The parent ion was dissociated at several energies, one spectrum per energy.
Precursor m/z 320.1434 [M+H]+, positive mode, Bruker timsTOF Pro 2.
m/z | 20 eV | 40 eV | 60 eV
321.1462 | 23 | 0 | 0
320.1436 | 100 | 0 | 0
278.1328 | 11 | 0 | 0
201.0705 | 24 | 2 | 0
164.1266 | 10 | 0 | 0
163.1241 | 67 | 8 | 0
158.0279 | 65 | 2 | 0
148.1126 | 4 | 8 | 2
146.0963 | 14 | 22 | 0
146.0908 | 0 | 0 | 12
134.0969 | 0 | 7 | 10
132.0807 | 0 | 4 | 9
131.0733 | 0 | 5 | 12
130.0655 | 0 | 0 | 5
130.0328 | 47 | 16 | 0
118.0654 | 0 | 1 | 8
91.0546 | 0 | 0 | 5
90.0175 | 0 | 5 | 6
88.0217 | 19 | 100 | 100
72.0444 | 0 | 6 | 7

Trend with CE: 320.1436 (C16H22N3O2S+) dominant early, 88.0217 (C3H6NS+) dominant late.
1. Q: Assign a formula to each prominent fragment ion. 278.1328 C14H20N3OS+; 163.1241 C10H15N2+; 158.0279 C6H8NO2S+; 146.0963 C10H12N+; 134.0969 C9H12N+; 131.0733 C9H9N+; 130.0328 C5H8NOS+; 88.0217 C3H6NS+
2. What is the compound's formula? C16H21N3O2S
3. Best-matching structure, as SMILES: CC(=O)N1CSCC1C(=O)N1CCN(C)c2ccccc2C1
